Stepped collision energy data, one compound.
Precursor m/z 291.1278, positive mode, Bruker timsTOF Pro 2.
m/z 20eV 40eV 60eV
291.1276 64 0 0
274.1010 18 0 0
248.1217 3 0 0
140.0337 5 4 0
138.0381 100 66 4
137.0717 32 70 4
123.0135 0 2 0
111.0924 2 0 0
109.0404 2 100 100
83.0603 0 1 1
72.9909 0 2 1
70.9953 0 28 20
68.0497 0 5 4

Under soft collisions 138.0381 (C7H8NS+) leads; under hard collisions 109.0404 (C5H5N2O+) leads.
Adduct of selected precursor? [M+H]+. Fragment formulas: 274.1010 C14H16N3OS+, 138.0381 C7H8NS+, 137.0717 C7H9N2O+, 109.0404 C5H5N2O+. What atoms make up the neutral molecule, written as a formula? C14H18N4OS. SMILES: CCn1nc(C)cc1C(=O)NCc1csc(C2CC2)n1.
